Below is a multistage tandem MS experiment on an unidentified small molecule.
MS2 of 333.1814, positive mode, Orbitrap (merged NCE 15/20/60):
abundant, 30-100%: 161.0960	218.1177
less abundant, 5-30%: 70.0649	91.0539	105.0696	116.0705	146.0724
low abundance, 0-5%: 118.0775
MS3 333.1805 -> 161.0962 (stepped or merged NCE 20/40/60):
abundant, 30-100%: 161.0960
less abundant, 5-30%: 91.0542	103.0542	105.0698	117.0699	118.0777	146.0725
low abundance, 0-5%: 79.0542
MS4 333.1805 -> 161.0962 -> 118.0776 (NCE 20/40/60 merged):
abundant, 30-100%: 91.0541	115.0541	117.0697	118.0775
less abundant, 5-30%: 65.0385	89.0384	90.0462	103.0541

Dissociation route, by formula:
C18H25N2O4+ -(C7H12N2O3)-> C11H13O+ -(C2H3O)-> C9H10+
1. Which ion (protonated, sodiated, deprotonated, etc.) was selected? [M+H]+
2. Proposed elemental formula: C18H24N2O4
3. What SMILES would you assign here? CC(C)(C)c1ccc(C(=O)NCC(=O)NC(C(=O)O)C2CC2)cc1
4. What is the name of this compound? 2-{2-[(4-tert-butylphenyl)formamido]acetamido}-2-cyclopropylacetic acid
